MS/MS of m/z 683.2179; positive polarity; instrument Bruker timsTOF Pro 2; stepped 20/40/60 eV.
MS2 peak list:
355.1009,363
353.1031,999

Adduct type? [2M+Na]+. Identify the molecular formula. C18H19ClN2O2. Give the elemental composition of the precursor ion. C36H38Cl2N4NaO4+.
